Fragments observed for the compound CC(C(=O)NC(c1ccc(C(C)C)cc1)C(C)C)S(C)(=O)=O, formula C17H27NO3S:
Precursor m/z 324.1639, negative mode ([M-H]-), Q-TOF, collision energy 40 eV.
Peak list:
63.962   0.11
73.983   0.04
78.986   0.90
91.994   0.34
107.017   1.00
